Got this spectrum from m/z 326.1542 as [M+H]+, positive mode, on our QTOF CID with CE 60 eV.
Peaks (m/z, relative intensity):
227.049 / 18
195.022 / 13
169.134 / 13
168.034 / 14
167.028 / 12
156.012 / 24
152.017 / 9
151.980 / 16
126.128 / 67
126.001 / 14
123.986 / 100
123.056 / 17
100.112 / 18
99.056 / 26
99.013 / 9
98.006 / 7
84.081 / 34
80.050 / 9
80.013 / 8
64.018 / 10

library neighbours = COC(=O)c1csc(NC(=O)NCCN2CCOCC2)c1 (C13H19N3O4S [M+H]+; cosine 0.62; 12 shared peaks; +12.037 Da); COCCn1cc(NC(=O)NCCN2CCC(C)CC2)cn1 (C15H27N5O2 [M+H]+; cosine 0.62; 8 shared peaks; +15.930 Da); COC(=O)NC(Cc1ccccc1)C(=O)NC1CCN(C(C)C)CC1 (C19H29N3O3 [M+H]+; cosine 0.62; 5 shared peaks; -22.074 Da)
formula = C15H23N3O3S
diagnostic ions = 84.081 = tetrahydropyridinium (piperidine type)
groups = ester, methoxy, tertiary amine, urea, piperidine, thiophene
smiles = COC(=O)c1csc(NC(=O)NCCN2CCC(C)CC2)c1
